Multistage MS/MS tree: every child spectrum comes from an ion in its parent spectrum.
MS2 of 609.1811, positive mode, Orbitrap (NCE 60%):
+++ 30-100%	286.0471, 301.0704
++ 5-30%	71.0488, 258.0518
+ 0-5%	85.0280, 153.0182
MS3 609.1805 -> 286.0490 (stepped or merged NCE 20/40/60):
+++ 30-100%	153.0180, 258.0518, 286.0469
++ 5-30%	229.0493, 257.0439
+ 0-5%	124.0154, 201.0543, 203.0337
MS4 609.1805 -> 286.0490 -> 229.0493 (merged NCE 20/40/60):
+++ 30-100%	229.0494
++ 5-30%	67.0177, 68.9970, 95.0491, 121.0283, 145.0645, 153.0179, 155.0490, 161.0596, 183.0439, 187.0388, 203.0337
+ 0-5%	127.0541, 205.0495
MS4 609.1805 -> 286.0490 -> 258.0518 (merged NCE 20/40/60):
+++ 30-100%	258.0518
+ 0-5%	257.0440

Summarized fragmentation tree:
C28H33O15+ -(C13H23O9)-> C15H10O6+ -(CO)-> C14H10O5+
1. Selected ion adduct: [M+H]+
2. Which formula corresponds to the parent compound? C28H32O15
3. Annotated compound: diosmin
4. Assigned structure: COc1ccc(-c2cc(=O)c3c(O)cc(OC4OC(COC5OC(C)C(O)C(O)C5O)C(O)C(O)C4O)cc3o2)cc1O
